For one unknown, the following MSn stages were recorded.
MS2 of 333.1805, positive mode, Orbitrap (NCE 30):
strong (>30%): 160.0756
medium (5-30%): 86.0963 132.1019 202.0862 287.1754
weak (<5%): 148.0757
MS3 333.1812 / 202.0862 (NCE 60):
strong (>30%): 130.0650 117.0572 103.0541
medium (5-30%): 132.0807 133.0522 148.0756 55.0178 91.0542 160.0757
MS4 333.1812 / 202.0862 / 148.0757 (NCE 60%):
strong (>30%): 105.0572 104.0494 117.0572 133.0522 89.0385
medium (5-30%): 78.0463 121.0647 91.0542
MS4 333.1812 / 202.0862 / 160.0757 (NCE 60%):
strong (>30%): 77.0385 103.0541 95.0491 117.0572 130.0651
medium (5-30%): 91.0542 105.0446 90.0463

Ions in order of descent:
C18H25N2O4+, minus C6H13NO2 gives C12H12NO2+, minus C3H2O gives C9H10NO+
C18H25N2O4+, minus C6H13NO2 gives C12H12NO2+, minus C2H2O gives C10H10NO+
Adduct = [M+H]+
Formula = C18H24N2O4
Smiles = COc1cccc2ccn(CCC(=O)NC(CC(C)C)C(=O)O)c12
